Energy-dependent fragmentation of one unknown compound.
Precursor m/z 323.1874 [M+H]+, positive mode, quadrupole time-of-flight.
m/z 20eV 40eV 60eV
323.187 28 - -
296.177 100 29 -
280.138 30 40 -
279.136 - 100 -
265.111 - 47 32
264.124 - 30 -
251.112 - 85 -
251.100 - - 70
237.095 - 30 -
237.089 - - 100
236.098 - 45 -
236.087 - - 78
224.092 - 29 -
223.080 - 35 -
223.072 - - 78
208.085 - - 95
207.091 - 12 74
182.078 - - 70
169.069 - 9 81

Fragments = 279.136 C17H17N3O+; 265.111 C15H13N4O+; 237.089 C14H11N3O+
Formula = C19H22N4O
Smiles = CC(C)c1ncncc1C(=O)N1CCN(C2CC2)c2ccccc21
Name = 1-cyclopropyl-4-[4-(propan-2-yl)pyrimidine-5-carbonyl]-1,2,3,4-tetrahydroquinoxaline
